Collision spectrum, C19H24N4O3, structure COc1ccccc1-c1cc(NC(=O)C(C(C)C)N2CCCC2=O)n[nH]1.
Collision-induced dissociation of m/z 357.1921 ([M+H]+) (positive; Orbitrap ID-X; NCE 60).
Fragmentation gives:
{"peaks": [[55.0540, 6, "C4H7+"], [69.0332, 15, "C4H5O+"], [70.0649, 2, "C4H8N+"], [72.0805, 9, "C4H10N+"], [86.0598, 32, "C4H8NO+"], [98.0598, 18, "C5H8NO+"], [140.1067, 100, "C8H14NO+"]]}
